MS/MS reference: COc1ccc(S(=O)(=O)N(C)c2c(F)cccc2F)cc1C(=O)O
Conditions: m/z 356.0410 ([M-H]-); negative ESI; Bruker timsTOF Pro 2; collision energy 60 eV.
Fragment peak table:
76.0330 100
121.0291 46 C7H5O2-
139.9932 38
77.0409 37
141.0021 36 C6H5O2S-
105.0345 26 C7H5O-
142.0494 22
63.9625 18 O2S-
142.0458 17 C7H6F2N-
95.0306 15 C6H4F-
93.0346 10 C6H5O-
